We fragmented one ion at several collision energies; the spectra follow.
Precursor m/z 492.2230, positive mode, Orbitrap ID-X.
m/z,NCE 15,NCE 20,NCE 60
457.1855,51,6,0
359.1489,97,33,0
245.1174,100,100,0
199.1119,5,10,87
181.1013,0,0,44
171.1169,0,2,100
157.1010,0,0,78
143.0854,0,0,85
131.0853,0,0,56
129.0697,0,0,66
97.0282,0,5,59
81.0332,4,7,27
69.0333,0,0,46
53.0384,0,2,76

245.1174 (C15H17O3+) dominates at low energy and 171.1169 (C13H15+) at high energy.
What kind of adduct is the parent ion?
[M+NH4]+
Assign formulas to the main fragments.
457.1855 C25H29O8+, 359.1489 C20H23O6+, 245.1174 C15H17O3+, 199.1119 C14H15O+, 181.1013 C14H13+, 171.1169 C13H15+, 157.1010 C12H13+, 143.0854 C11H11+
Which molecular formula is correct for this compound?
C25H30O9
Structural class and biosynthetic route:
Terpenoids / Sesquiterpenoids / Guaiane sesquiterpenoids
Propose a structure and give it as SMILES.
C=C1CC(OC(=O)C(=CCO)COC(=O)C(C)=CCO)C2C(=C)C(=O)OC2C2C(C)C(=O)CC12
